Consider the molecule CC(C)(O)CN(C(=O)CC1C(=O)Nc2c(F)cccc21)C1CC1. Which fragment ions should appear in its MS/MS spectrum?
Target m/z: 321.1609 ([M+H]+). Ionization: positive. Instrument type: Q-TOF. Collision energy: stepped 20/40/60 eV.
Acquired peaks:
[100.0757,6] = C5H10NO+ | [109.0450,10] = C7H6F+ | [112.1125,64] = C7H14N+ | [126.0343,6] = C9H4N+ | [128.0711,7] = C6H10NO2+ | [136.0558,8] = C8H7FN+ | [146.0407,65] = C9H5FN+ | [150.0357,5] = C8H5FNO+
[164.0515,100] = C9H7FNO+ | [192.0464,5] = C10H7FNO2+ | [275.1388,8] = C15H19N2O3+ | [303.1509,60] = C17H20FN2O2+
